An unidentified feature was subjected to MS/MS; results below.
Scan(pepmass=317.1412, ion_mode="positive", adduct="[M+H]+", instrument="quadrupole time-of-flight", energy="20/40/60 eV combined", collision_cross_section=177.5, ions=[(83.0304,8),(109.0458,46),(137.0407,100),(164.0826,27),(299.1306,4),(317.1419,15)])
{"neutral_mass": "316.1336", "precursor_ion": "C16H18FN4O2+", "fragments": "299.1306 C16H16FN4O+; 137.0407 C8H6FO+; 109.0458 C7H6F+", "neutral_losses": "H2O (water) to 299.1306", "diagnostic_ions": "109.0458 = fluorobenzyl", "formula": "C16H17FN4O2", "rdbe": "10", "groups": "amide, lactam, benzene ring, pyrazole, aryl fluoride", "smiles": "Cc1cc(C(=O)NC2CCN(c3cnn(C)c3)C2=O)ccc1F", "name": "4-fluoro-3-methyl-N-[1-(1-methyl-1H-pyrazol-4-yl)-2-oxopyrrolidin-3-yl]benzamide"}
